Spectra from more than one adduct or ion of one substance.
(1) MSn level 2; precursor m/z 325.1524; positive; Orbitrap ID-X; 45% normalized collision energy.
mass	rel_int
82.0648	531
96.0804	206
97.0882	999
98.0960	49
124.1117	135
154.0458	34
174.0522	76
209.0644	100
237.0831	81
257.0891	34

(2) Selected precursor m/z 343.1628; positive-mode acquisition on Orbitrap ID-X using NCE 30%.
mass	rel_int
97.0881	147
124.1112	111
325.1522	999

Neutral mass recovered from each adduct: 342.1557 from 325.1524 as [M+H-H2O]+; 342.1555 from 343.1628 as [M+H]+.
Formula	C17H21F3N2O2
Fragments	from the [M+H-H2O]+ precursor, 209.0644 C11H9F2NO+, 124.1117 C8H14N+, 97.0882 C6H11N+, 96.0804 C6H10N+, 82.0648 C5H8N+
Smiles	CC1(O)CCCN(C2CCN(c3ccccc3C(F)(F)F)C2=O)C1
